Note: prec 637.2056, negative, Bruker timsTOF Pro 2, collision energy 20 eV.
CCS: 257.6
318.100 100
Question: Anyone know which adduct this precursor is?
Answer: [2M-H]-
Question: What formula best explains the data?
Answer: C17H13N5O2
Question: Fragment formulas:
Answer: 318.100 C17H12N5O2-
